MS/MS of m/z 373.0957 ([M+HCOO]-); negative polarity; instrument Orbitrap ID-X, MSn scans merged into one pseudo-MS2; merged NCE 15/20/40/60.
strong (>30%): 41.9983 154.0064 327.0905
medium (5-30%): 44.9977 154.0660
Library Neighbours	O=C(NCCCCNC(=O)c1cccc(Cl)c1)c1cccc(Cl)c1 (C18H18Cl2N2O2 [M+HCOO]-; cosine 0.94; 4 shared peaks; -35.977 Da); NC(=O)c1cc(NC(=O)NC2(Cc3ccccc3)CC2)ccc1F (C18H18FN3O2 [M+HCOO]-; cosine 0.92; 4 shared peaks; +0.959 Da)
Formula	C18H17ClN2O2
Smiles	O=C(NC(CO)Cc1c[nH]c2ccccc12)c1ccc(Cl)cc1
